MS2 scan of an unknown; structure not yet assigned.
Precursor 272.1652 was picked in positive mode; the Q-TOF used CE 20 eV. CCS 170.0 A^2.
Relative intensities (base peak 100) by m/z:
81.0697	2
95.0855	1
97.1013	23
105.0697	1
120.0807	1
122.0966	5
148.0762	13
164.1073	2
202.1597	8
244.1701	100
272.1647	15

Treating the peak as [M+H-H2O]+ leaves a neutral of 272.1652 + 17.0033 = 289.1685 Da.
Even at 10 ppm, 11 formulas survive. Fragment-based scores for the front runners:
C17H23NO3 +2.4 ppm, 100%
C7H21F2N7O3 +3.8 ppm, 93%
C11H24N5O2P +6.0 ppm, 36%
C7H21F2N7O3 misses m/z 202.1597; C17H23NO3 gets it as C14H20N+.
In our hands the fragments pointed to C17H23NO3: +2.4 ppm, RDBE 7.
Top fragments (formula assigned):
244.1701 C16H22NO+, loss of carbon monoxide (CO)
202.1597 C14H20N+, loss of C3H2O2
148.0762 C9H10NO+, loss of C8H12O
122.0966 C8H12N+, loss of C9H10O2
97.1013 C7H13+, loss of C10H9NO2
Annotation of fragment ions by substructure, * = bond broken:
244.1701 *C1(CC(=O)Nc2cccc(CC)c2)CCCCC1
148.0762 *C(=O)Nc1cccc(CC)c1
122.0966 *Nc1cccc(CC)c1
97.1013 *CC1(*)CCCCC1
Taken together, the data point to 1-{[(3-ethylphenyl)carbamoyl]methyl}cyclohexane-1-carboxylic acid (C17H23NO3; CCc1cccc(NC(=O)CC2(C(=O)O)CCCCC2)c1).
